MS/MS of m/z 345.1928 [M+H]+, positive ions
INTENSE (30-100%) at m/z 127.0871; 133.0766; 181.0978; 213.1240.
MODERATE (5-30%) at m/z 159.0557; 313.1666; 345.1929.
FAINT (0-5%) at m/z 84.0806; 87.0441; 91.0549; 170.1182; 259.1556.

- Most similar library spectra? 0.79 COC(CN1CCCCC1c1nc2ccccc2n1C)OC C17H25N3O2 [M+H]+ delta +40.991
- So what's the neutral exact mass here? 344.1848
- Candidate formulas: C18H24N4O3 (+2.0 ppm), C13H22F2N8O (-8.5 ppm), C15H25F5N2O (-9.2 ppm); 43 CHNOPSFCl formulas within 10 ppm
- Elemental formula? C18H24N4O3
- Write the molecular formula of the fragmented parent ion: C18H25N4O3+
- Fragmentation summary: 313.1666 C17H21N4O2+; 259.1556 C14H19N4O+; 159.0557 C9H7N2O+; 133.0766 C8H9N2+; 127.0871 C6H11N2O+
- What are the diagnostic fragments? 84.0806 = tetrahydropyridinium (piperidine type)
- Structure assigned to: 3-methoxy-1-(4-{[3-(4-methylphenyl)-1,2,4-oxadiazol-5-yl]amino}piperidin-1-yl)propan-1-one
- Inferred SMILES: COCCC(=O)N1CCC(Nc2nc(-c3ccc(C)cc3)no2)CC1
- MS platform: Bruker timsTOF Pro 2
- Which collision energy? 20 eV
- CCS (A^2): 181.5
